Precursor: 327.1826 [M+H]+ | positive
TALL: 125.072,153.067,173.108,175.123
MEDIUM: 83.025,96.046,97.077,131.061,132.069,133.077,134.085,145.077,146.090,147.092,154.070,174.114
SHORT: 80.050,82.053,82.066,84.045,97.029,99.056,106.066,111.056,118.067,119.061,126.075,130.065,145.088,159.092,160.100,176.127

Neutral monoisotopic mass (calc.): 326.1743. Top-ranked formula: C18H22N4O2. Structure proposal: Cc1noc(CCCC(=O)N2CCN(C3CC3)c3ccccc32)n1. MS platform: Bruker timsTOF Pro 2. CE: 40 eV. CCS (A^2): 179.1.
